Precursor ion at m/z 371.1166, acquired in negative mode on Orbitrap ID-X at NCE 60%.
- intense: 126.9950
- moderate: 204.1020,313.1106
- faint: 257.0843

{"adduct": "[M-H]-", "formula": "C20H21ClN2O3", "fragments": "313.1106 C18H18ClN2O-, 204.1020 C12H14NO2-, 126.9950 C6H4ClO-", "rdbe": "11", "groups": "amide, lactam, benzene ring, aryl chloride", "smiles": "Cc1ccc(NC(=O)COc2ccc(Cl)cc2)cc1N1CCCCC1=O"}
